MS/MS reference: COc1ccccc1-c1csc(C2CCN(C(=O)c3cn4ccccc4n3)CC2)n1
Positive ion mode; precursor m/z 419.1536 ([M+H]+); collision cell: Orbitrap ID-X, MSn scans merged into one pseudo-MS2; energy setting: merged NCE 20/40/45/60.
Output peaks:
STRONG (over 30%): 90.034 [C6H4N+] / 163.050 | MEDIUM (5 to 30%): 63.023 [C5H3+] / 65.038 [C5H5+] / 117.045 [C7H5N2+] / 135.055 / 145.040 [C8H5N2O+] / 419.154 [C23H23N4O2S+]
